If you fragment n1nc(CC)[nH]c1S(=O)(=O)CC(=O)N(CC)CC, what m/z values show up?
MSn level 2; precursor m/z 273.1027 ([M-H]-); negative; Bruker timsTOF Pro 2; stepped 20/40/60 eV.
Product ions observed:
{66.0098, 27} {105.0333, 42} {108.0569, 47} {120.0571, 458} {136.0518, 97} {152.0468, 60} {200.0137, 1000} {273.1023, 54}
